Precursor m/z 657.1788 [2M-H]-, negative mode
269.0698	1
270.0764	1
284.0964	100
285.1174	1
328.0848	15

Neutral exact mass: 329.0933
Q: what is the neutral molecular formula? C14H19NO6S
Precursor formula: C28H37N2O12S2-
Give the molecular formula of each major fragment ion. 328.0848 C14H18NO6S-; 284.0964 C13H18NO4S-
Structure, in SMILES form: C1COCC(C)N1S(=O)(=O)c1ccc(OC)c(CC(=O)O)c1
MS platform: Bruker timsTOF Pro 2
CE: 20 eV
CCS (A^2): 237.2
